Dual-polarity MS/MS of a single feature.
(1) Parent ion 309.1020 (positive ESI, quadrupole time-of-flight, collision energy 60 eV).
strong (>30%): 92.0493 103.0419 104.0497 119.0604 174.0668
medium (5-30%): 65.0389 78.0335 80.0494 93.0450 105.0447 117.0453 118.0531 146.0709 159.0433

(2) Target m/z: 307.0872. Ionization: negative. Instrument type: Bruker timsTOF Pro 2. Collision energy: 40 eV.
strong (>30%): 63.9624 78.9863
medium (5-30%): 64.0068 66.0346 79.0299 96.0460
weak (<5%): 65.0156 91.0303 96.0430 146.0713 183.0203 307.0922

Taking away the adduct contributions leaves 308.0947 from 309.1020 as [M+H]+; 308.0945 from 307.0872 as [M-H]-.
FORMULA	C13H16N4O3S
FRAGMENTS	from the [M+H]+ precursor, 174.0668 C9H8N3O+; 117.0453 C7H5N2+; 93.0450 C5H5N2+; 80.0494 C5H6N+; 78.0335 C5H4N+
SMILES	Cn1ncc(C(=O)NC2CCS(=O)(=O)C2)c1-n1cccc1
